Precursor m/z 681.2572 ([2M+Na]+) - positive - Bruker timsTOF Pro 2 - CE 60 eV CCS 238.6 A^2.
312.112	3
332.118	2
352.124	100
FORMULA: C18H17F2N3O
